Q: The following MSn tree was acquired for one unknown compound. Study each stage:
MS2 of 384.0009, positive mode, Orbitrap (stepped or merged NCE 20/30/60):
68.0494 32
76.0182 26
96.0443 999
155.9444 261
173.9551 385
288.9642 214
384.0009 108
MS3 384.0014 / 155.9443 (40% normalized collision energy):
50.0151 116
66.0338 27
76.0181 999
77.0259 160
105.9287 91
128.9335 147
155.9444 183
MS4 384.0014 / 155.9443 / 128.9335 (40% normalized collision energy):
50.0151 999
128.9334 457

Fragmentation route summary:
C14H15BrN3O3S+, minus C9H12N2O3S gives C5H3BrN+, minus CHN gives C4H2Br+
What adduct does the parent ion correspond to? [M+H]+
MolecularFormula: C14H14BrN3O3S
2D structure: O=S(=O)(c1cncc(Br)c1)N1CCC(Oc2ccncc2)C1
